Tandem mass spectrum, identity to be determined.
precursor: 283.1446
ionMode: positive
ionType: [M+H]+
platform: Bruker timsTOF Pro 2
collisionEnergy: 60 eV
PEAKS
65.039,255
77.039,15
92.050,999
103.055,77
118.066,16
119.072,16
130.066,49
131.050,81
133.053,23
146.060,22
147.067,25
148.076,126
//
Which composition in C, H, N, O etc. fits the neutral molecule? C17H18N2O2
SMILES: COc1cccc2c1N(C(=O)c1cccc(C)n1)CCC2
